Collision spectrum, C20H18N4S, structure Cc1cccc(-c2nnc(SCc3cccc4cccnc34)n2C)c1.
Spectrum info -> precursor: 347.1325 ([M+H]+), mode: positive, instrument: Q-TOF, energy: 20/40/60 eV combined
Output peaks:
  [115.055 8]
  [116.051 4]
  [141.058 8]
  [142.066 100]
  [174.038 3]
  [347.134 32]
Collision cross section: 183.2
